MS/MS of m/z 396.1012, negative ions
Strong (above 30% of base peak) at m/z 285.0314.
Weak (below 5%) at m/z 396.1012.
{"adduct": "[M-H]-", "neutral_mass": "397.1072", "formula": "C18H18F3N3O2S", "fragments": "285.0314 C12H8F3N2OS-", "groups": "amide; benzene ring; thiazole; trifluoromethyl", "name": "N2-CYCLOPENTYL-N4-{[3-(TRIFLUOROMETHYL)PHENYL]METHYL}-1,3-THIAZOLE-2,4-DICARBOXAMIDE", "smiles": "O=C(NC1CCCC1)c1nc(C(=O)NCc2cccc(C(F)(F)F)c2)cs1", "instrument": "Orbitrap ID-X", "collision_energy": "NCE 15%"}
